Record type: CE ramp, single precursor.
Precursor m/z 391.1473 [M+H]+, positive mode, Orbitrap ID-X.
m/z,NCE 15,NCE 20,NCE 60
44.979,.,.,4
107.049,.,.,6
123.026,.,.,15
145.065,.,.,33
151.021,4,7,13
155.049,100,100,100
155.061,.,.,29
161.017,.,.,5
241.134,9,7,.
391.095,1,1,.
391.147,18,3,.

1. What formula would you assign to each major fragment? 155.049 C11H7O+, 151.021 C8H7OS+, 123.026 C7H7S+
2. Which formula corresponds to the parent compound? C23H22N2O2S
3. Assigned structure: O=C(c1cccc2ccccc12)N1CCN(C(=O)C2CC2c2cccs2)CC1
